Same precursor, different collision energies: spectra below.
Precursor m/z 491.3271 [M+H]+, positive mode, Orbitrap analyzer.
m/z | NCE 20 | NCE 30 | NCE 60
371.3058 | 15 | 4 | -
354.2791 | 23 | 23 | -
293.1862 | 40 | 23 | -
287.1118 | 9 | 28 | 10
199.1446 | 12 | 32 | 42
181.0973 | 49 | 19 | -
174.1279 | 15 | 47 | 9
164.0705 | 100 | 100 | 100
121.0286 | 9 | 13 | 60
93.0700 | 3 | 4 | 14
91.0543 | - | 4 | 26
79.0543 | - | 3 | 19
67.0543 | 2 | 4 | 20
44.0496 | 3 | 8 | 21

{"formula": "C31H42N2O3", "smiles": "c1cccc(O)c1C(=O)NCCNC(=O)CCC=CCC=CCC=CCC=CCC=CCC=CCC", "name": "Edasalonexent"}
